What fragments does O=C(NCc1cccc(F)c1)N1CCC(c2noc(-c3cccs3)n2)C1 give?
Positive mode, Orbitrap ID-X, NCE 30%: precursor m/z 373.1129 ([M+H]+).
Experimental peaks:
<MZ>95.0602 109.0446 110.0346 110.9898 113.0708 146.0837 176.0277 194.0380 205.0429 219.0222 222.0695 248.0486</MZ>
<i>39 54 21 552 22 21 21 57 131 26 369 999</i>
<ion>"C5H7N2+" "C7H6F+" "" "" "C5H9N2O+" "C9H10N2+" "C8H6N3S+" "C8H8N3OS+" "C10H9N2OS+" "C10H7N2O2S+" "C10H12N3OS+" "C11H10N3O2S+"</ion>
